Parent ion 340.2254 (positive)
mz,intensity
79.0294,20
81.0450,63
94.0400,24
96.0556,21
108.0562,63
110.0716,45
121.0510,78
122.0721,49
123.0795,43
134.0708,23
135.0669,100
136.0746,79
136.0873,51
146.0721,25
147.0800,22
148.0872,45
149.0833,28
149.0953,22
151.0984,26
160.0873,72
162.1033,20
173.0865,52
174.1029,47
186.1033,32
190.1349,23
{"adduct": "[M+H]+", "neutral_mass": "339.2171", "formula": "C18H25N7", "fragments": "160.0873 C9H10N3+, 136.0873 C7H10N3+, 136.0746 C6H8N4+, 135.0669 C6H7N4+, 122.0721 C6H8N3+, 121.0510 C5H5N4+, 108.0562 C5H6N3+, 81.0450 C4H5N2+", "smiles": "CCNc1nccnc1N1CC(c2nc(C3CC3)n[nH]2)C(C2CC2)C1", "instrument": "Bruker timsTOF Pro 2", "collision_energy": "60 eV"}
